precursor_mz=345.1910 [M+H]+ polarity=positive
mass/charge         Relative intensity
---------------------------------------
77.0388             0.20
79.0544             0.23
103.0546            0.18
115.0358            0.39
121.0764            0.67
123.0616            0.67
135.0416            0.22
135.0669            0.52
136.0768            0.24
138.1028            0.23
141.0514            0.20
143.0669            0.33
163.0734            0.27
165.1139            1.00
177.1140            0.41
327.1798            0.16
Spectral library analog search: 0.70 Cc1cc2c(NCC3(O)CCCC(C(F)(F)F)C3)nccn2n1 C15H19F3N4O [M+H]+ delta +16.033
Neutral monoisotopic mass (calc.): 344.1824
Formula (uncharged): C16H23F3N4O
What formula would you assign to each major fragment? 177.1140 C9H13N4+, 165.1139 C8H13N4+, 143.0669 C8H9F2+, 135.0669 C6H7N4+, 115.0358 C6H5F2+
Ring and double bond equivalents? 6
Structure, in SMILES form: C1(O)(CNc2cc(N3CCCC3)ncn2)CCCC(C(F)(F)F)C1
Can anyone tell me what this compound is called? 1-({[6-(pyrrolidin-1-yl)pyrimidin-4-yl]amino}methyl)-3-(trifluoromethyl)cyclohexan-1-ol
Which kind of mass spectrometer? Bruker timsTOF Pro 2
Which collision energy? 60 eV
CCS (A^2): 180.9
